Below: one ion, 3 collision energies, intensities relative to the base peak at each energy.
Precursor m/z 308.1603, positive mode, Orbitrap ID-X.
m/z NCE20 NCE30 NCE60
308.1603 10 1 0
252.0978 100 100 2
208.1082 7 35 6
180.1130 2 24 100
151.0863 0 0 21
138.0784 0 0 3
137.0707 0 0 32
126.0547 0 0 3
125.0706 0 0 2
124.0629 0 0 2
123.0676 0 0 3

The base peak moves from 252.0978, C11H14N3O4+, at the lowest energy to 180.1130, C9H14N3O+, at the highest.
adduct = [M+H]+
formula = C15H21N3O4
smiles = COc1cc(N2CCN(C(=O)OC(C)(C)C)CC2=O)ccn1
